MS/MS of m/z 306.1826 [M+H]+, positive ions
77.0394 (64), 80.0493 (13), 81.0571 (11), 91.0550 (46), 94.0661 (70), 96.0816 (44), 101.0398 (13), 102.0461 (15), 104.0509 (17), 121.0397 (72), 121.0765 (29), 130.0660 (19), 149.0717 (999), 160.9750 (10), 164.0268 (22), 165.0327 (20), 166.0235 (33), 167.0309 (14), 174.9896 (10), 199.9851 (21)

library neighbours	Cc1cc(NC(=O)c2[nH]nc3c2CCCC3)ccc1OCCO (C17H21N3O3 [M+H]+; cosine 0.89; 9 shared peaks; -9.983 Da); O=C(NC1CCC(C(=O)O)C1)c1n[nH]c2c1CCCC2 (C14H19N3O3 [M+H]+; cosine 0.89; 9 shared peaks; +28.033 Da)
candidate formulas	C13H24FN3O4 (+0.8 ppm), C16H23N3O3 (+4.5 ppm), C13H24F5NO (-8.1 ppm), C11H23F4N3O2 (+8.8 ppm); 17 CHNOPSFCl formulas within 10 ppm
formula	C16H23N3O3
fragments	149.0717 C8H9N2O+, 121.0397 C6H5N2O+, 96.0816 C6H10N+, 94.0661 C6H8N+, 91.0550 C7H7+, 77.0394 C6H5+
smiles	C1CCc2[nH]nc(C(=O)N3CCCC(CCC(=O)O)C3)c2C1
name	3-[1-(4,5,6,7-tetrahydro-1H-indazole-3-carbonyl)piperidin-3-yl]propanoic acid
instrument	Bruker timsTOF Pro 2
collision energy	60 eV
ccs	171.3
